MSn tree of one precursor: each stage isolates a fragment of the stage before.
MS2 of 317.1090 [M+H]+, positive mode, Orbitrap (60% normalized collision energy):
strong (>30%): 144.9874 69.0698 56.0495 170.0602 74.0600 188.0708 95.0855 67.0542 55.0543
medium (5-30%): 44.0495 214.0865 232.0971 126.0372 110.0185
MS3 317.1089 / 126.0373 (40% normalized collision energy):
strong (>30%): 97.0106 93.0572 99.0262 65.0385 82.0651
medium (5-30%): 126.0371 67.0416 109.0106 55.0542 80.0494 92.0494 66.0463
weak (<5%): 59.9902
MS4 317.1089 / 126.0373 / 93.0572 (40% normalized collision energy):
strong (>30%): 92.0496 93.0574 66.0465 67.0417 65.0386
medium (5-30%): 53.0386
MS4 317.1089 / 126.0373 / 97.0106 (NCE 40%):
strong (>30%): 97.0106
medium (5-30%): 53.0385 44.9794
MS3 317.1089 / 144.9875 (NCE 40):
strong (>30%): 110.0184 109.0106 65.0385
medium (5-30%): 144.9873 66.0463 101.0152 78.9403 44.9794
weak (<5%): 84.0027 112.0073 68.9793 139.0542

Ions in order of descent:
C14H22ClN2O2S+, minus C8H14ClNO2 gives C6H8NS+, minus HS gives C6H7N+
C14H22ClN2O2S+, minus C8H14ClNO2 gives C6H8NS+, minus CH3N gives C5H5S+
C14H22ClN2O2S+, minus C8H16N2O2 gives C6H6ClS+
{"formula": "C14H21ClN2O2S", "smiles": "CC1(C)CC(NC(=O)NCCc2ccc(Cl)s2)CCO1"}
